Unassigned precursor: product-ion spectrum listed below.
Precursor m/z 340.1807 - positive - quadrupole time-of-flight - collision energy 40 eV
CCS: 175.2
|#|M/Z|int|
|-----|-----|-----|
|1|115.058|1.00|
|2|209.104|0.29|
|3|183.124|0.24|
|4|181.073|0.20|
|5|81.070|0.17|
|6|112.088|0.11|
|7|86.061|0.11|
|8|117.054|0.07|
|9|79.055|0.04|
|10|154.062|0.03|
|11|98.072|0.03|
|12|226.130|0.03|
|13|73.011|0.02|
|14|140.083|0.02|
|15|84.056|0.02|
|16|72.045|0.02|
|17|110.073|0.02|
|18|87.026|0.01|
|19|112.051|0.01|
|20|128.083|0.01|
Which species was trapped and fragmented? [M+H]+
Q: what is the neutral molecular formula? C15H25N5O2S
Annotation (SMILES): c1nnc(C2CN(C(=O)NCC3(C)CCCS3)CCO2)n1CC
